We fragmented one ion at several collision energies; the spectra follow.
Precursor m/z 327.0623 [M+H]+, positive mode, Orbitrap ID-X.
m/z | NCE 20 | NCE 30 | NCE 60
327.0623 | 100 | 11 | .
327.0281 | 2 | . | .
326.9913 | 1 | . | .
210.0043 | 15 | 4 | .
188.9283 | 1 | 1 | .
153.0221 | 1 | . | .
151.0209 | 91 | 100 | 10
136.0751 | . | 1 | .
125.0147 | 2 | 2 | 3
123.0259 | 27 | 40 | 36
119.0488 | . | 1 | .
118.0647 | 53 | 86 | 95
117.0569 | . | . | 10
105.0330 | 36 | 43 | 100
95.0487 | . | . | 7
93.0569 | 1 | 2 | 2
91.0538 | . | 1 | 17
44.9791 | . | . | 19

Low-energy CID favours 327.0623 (C17H15N2OS2+), whereas high-energy CID favours 105.0330 (C7H5O+).
fragments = 151.0209 C8H7OS+; 123.0259 C7H7S+; 105.0330 C7H5O+; 91.0538 C7H7+; 44.9791 CHS+
formula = C17H14N2OS2
smiles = Cc1ccccc1-c1nsc(SCC(=O)c2ccccc2)n1
